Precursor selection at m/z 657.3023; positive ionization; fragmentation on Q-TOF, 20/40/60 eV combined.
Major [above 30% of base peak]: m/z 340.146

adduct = [2M+Na]+
neutral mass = 317.1562
formula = C17H23N3OS
fragments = 340.146 C17H23N3NaOS+
